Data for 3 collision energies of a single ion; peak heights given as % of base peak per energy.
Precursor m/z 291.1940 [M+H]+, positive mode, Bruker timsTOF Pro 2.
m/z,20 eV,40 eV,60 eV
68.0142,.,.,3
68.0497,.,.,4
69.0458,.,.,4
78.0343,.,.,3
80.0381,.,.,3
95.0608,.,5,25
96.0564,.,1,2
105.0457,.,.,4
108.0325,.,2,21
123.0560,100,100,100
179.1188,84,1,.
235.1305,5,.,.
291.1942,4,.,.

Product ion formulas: 179.1188 C10H15N2O+, 123.0560 C6H7N2O+, 95.0608 C5H7N2+
Formula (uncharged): C14H22N6O
Propose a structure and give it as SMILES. CCc1c(C(=O)NC(C)c2nc[nH]n2)cnn1C(C)(C)C
Name: 1-tert-butyl-5-ethyl-N-[1-(1H-1,2,4-triazol-3-yl)ethyl]-1H-pyrazole-4-carboxamide
